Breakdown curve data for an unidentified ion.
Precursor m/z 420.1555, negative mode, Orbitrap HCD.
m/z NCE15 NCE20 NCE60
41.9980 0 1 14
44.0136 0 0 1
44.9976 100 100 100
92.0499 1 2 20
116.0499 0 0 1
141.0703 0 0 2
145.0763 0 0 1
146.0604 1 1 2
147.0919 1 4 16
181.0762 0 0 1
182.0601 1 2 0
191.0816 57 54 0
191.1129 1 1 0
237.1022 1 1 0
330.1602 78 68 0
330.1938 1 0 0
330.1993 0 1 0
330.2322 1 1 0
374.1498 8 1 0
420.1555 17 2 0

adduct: [M+HCOO]-
fragments: 330.1602 C21H20N3O-, 92.0499 C6H6N-, 44.9976 CHO2-, 41.9980 CNO-
formula: C22H21N3O3
smiles: O=C(NCc1cccc2ccccc12)NCC1CN(c2ccccc2)C(=O)O1
